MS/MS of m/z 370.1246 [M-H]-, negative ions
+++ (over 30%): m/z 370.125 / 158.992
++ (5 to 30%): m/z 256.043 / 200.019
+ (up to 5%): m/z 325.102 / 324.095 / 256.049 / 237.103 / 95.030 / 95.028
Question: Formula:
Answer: C16H22FN3O4S
Question: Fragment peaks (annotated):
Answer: 200.019 C8H7FNO2S-, 158.992 C6H4FO2S-
Question: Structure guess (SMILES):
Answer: CCN(C)C(=O)CNC(=O)C1CCCN1S(=O)(=O)c1ccc(F)cc1
Question: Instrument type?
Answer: Bruker timsTOF Pro 2
Question: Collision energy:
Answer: 20 eV
Question: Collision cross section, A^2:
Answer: 180.1
